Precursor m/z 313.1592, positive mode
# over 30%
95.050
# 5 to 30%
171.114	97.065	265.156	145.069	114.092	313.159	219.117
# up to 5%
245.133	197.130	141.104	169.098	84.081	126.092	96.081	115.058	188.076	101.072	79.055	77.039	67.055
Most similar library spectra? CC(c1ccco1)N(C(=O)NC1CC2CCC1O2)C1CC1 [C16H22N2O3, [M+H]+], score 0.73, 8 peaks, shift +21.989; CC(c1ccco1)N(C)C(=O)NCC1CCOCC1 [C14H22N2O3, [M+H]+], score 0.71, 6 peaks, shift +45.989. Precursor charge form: [M+H]+. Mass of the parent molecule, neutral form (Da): 312.1508. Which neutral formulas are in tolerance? C15H24N2O3S (+3.7 ppm), C20H24OS (-9.2 ppm), C16H25O4P (+9.2 ppm); 35 CHNOPSFCl formulas within 10 ppm. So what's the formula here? C15H24N2O3S. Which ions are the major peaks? 265.156 C14H21N2O3+; 245.133 C11H21N2O2S+; 219.117 C9H19N2O2S+; 171.114 C8H15N2O2+; 145.069 C7H13OS+; 114.092 C6H12NO+; 97.065 C6H9O+; 95.050 C6H7O+. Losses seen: CH4S (methanethiol) to 265.156. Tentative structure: CSC1(CNC(=O)N(C)C(C)c2ccco2)CCOCC1. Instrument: Bruker timsTOF Pro 2. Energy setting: 20/40/60 eV combined. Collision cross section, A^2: 171.2.
